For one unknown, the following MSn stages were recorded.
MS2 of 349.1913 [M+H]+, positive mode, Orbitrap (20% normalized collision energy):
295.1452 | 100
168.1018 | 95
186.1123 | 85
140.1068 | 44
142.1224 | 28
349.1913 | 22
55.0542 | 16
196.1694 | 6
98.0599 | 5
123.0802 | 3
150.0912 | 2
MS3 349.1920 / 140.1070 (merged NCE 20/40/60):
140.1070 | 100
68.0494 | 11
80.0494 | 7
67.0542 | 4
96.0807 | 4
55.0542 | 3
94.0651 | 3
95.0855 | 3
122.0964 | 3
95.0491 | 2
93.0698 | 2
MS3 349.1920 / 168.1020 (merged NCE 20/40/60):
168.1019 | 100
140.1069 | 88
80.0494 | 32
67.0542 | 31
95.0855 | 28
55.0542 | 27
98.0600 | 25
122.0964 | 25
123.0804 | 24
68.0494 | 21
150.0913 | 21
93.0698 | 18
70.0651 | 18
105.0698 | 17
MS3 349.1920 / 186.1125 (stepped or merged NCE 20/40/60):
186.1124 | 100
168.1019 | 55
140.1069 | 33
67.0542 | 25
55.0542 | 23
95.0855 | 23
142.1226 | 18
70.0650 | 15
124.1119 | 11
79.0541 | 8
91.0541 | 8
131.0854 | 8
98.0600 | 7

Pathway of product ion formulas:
C19H26FN2O3+, minus C11H12FNO2 gives C8H14NO+
C19H26FN2O3+, minus C10H12FNO gives C9H14NO2+
Molecular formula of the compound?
C19H25FN2O3
Structure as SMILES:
O=C(Nc1cc(F)ccc1OCC1CC1)N1CCC(C2CCOC2)C1
